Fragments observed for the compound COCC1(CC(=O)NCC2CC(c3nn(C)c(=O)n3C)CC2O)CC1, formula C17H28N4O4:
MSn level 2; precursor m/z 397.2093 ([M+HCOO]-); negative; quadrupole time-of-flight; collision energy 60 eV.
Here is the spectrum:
77.039 11%
87.057 5%
110.061 100%
117.048 4%
125.060 40%
126.055 6%
140.082 15%
142.087 72%
150.067 6%
150.104 8%
163.076 37%
176.083 3%
178.096 15%
197.026 5%
CCS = 201.8
